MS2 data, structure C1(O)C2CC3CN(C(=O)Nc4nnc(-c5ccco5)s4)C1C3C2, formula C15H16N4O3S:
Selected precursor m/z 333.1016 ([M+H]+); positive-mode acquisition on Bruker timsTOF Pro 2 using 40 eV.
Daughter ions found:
77.0401	0.08
79.0555	0.04
91.0553	0.10
93.0709	0.65
95.0866	0.08
96.0452	0.03
105.0709	0.20
122.0973	0.13
123.0816	0.03
138.0920	0.04
140.1077	0.12
148.0764	0.03
166.0081	0.07
166.0873	0.59
187.0398	0.02
194.0027	1.00
333.1026	0.03
CCS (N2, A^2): 175.3
